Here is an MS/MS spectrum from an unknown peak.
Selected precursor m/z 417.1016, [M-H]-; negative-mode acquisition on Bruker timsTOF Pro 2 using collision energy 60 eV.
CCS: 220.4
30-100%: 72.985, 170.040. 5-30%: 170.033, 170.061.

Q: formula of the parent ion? C17H17F4N4O2S-. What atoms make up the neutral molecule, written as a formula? C17H18F4N4O2S. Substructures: urea, benzene ring, trifluoromethyl, aryl fluoride. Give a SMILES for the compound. CC(C)(NC(=O)Nc1nnc(C2CCCO2)s1)c1ccc(F)c(C(F)(F)F)c1.
